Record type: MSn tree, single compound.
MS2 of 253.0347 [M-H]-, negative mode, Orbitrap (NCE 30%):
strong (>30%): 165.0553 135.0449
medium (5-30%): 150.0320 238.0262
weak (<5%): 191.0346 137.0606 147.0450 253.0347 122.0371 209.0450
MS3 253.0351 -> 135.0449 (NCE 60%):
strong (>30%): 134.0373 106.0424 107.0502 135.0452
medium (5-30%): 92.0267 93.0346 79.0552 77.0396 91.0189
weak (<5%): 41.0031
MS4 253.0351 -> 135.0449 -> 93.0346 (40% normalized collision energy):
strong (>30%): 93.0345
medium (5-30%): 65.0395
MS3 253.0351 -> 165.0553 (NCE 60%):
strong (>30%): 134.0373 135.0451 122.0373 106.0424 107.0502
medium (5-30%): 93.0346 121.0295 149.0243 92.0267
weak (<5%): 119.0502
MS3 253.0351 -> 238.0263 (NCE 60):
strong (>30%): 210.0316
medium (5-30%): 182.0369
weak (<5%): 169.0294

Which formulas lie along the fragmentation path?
C11H9O7- -(C3H2O5)-> C8H7O2- -(C2H2O)-> C6H5O-
C11H9O7- -(C2O4)-> C9H9O3-
Based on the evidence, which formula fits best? C11H10O7. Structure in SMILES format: COc1c(C)c(O)c(C(=O)O)c2c1C(=O)OC2O. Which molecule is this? (+/-)-strobide B. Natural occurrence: Coccomyces strobi.
